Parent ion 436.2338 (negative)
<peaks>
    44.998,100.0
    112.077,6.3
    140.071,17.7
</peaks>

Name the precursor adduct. [M+HCOO]-. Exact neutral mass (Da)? 391.2359. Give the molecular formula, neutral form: C22H33NO5. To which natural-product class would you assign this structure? Terpenoids; Sesquiterpenoids; Drimane sesquiterpenoids. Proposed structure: CC(=O)NC(C(=O)OC1CCC(C)(C)C2CC=C3C(=O)OCC3C12C)C(C)C. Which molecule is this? Berkedrimane A. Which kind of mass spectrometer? Orbitrap ID-X. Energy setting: NCE 60.
